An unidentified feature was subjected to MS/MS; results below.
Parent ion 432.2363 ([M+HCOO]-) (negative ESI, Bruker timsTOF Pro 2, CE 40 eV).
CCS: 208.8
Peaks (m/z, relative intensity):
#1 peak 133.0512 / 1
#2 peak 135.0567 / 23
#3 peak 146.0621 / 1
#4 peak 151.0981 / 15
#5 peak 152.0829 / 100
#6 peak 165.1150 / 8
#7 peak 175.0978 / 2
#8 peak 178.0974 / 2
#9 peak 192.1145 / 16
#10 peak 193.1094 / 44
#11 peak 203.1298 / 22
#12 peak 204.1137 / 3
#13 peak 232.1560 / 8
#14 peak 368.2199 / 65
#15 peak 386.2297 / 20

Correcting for [M+HCOO]-, the parent compound comes out at 432.2363 - 44.9982 = 387.2381 Da.
formula_candidates=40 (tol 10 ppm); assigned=C19H29N7O2; error=-0.5 ppm; rdbe=9
Proposed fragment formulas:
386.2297 C19H28N7O2-, loss of formic acid from the adduct (CH2O2)
368.2199 C19H26N7O-, loss of CH4O3
203.1298 C11H15N4-, loss of C9H15N3O4
193.1094 C9H13N4O-, loss of C11H17N3O3
192.1145 C10H14N3O-, loss of C10H16N4O3
152.0829 C7H10N3O-, loss of C13H20N4O3
135.0567 C7H7N2O-, loss of C13H23N5O3
Structural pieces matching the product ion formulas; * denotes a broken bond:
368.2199 *C1CC(CNC(=O)CCc2nccn2C)N(c2cc(N(C)CC)ncn2)C1
203.1298 *C1CC(*)N(c2cc(N(C)CC)ncn2)C1
192.1145 *CC(*)CNC(=O)CCc1nccn1C
152.0829 *NC(=O)CCc1nccn1C
This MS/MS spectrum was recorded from CCN(C)c1cc(N2CC(O)CC2CNC(=O)CCc2nccn2C)ncn1, which has the formula C19H29N7O2.
